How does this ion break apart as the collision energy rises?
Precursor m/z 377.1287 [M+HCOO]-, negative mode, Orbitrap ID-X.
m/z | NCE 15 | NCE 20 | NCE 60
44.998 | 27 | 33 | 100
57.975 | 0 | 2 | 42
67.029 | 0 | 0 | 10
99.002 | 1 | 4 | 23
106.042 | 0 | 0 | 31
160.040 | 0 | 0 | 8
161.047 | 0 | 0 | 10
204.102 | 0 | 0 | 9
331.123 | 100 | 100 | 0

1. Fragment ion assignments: 331.123 C16H19N4O2S-
2. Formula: C16H20N4O2S
3. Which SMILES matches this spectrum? Cc1nnc(N2CC(NC(=O)c3ccc(OC(C)C)cc3)C2)s1
